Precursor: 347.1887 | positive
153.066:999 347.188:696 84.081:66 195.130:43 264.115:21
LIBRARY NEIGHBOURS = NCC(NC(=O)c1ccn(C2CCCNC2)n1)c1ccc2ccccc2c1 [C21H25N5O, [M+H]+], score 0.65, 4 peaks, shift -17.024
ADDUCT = [M+H]+
CANDIDATE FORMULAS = C17H28ClFN2O2 (-2.6 ppm), C18H23FN4O2 (+2.7 ppm), C14H29ClF2N2O3 (-5.9 ppm); 44 CHNOPSFCl formulas within 10 ppm
FORMULA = C18H23FN4O2
DIAGNOSTIC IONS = 84.081 = tetrahydropyridinium (piperidine type)
SMILES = Cc1noc(CCCC(=O)N2CCC(Nc3ccc(F)cc3)CC2)n1
INSTRUMENT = Bruker timsTOF Pro 2
COLLISION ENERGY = 20 eV
CCS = 184.8
